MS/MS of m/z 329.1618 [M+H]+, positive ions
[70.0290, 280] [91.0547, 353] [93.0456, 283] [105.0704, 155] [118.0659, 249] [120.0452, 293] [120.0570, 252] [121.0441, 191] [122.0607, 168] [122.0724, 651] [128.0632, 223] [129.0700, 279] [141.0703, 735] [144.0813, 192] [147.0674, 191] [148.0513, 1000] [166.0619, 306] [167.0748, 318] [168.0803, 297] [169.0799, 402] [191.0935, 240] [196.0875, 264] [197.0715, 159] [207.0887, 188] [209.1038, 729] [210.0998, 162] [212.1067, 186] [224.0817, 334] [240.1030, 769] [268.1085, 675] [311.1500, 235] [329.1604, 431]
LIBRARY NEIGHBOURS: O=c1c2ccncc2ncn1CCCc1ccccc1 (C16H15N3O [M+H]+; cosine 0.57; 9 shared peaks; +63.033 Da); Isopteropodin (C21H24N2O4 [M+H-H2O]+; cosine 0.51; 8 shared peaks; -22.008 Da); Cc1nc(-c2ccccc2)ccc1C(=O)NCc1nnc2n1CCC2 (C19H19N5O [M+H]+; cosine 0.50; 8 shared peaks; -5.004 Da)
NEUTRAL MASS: 328.1535
CANDIDATE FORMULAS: C15H25N2O4P (-2.0 ppm), C17H20N4O3 (+3.0 ppm), C13H25FO8 (+3.6 ppm), C15H17FN8 (-4.6 ppm), C14H30ClO4P (-7.6 ppm); 42 CHNOPSFCl formulas within 10 ppm
FORMULA: C17H20N4O3
FRAGMENTS: 268.1085 C15H14N3O2+, 209.1038 C9H13N4O2+, 148.0513 C7H6N3O+
DIAGNOSTIC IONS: 91.0547 = benzyl/tropylium
SMILES: n1nc(N2CCOC(c3ccccc3)C2)ccc1C(=O)NCCO
INSTRUMENT: Bruker timsTOF Pro 2
COLLISION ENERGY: 40 eV
CCS: 185.5
